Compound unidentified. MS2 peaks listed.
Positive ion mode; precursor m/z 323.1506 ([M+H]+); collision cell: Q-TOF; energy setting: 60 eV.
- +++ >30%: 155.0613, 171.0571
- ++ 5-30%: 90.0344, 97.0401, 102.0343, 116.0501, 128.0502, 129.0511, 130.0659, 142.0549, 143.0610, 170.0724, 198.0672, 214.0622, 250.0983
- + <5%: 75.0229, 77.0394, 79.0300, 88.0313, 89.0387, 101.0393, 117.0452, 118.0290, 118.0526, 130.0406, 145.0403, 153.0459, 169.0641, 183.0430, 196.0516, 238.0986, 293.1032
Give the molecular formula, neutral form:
C18H18N4O2
SMILES:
CC(C)(c1nc(-c2ccc(Oc3ncccn3)cc2)no1)C1CC1
